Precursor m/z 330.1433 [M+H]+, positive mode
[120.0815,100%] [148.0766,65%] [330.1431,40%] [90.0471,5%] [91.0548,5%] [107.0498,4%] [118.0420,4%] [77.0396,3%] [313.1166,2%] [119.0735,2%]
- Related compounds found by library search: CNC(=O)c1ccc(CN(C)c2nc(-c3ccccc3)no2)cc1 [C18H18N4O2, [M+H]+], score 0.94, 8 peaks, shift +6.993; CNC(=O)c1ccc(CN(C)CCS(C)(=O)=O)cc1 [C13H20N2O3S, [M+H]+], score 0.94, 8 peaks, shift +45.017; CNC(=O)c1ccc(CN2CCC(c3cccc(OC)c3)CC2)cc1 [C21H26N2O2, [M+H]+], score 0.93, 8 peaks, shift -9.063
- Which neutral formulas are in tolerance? C15H18F3N3O2 (+2.8 ppm), C14H29Cl2NOS (+4.0 ppm), C10H25ClN5O3P (-7.1 ppm); 48 CHNOPSFCl formulas within 10 ppm
- Anyone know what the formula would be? C15H18F3N3O2
- Note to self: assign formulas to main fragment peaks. 91.0548 C7H7+
- Marker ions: 91.0548 = benzyl/tropylium
- Please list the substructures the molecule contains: amide; tertiary amine; benzene ring; pyrrolidine; trifluoromethyl
- Which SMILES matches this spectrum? CNC(=O)c1ccc(CN2CC(C(N)=O)C(C(F)(F)F)C2)cc1
- MS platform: Bruker timsTOF Pro 2
- CE: 20/40/60 eV combined
- CCS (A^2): 176.8
